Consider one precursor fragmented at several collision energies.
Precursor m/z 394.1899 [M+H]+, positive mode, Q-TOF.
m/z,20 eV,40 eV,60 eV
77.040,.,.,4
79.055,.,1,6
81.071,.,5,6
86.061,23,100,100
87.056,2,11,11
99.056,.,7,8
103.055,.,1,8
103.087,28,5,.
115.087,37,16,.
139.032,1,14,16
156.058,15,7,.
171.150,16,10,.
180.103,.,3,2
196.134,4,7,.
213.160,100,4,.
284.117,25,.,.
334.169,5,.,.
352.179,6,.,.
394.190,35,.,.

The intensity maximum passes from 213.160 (C11H21N2O2+) at low energy to 86.061 (C4H8NO+) at high energy.
Fragments	284.117 C13H19ClN3O2+, 213.160 C11H21N2O2+, 171.150 C9H19N2O+, 156.058 C8H11ClN+, 139.032 C8H8Cl+, 115.087 C5H11N2O+, 87.056 C3H7N2O+, 86.061 C4H8NO+
Formula	C20H28ClN3O3
Smiles	CC(=O)N1CCN(C(=O)NCCc2cccc(Cl)c2)CCC12CCOCC2
